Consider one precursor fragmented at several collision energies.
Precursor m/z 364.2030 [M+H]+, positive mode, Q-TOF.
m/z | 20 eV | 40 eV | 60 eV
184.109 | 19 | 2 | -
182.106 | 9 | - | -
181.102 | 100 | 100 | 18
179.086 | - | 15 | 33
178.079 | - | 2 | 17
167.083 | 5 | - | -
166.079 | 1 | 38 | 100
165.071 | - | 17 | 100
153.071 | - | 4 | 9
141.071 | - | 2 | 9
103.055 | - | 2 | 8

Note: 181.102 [C14H13+] is the top peak at low CE, replaced by 165.071 [C13H9+] once the energy is high.
Label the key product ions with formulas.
184.109 C8H14N3O2+; 181.102 C14H13+; 179.086 C14H11+; 178.079 C14H10+; 166.079 C13H10+; 165.071 C13H9+
Neutral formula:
C22H25N3O2
Report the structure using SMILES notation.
CC(C)c1nnc(CCC(=O)NC(C)c2ccc(-c3ccccc3)cc2)o1
